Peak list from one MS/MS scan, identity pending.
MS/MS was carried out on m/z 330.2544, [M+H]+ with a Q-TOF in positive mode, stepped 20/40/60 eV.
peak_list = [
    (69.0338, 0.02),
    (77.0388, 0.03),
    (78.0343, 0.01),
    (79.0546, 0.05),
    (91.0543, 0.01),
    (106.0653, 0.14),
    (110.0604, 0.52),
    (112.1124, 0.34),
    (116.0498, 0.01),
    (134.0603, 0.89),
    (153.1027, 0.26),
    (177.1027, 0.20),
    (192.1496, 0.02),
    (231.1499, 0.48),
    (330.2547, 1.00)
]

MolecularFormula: C20H31N3O. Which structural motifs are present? amide, tertiary amine, benzene ring, piperidine. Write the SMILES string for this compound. NC(=O)c1cccc(CN2CCCC(CN3CCCCCC3)C2)c1.
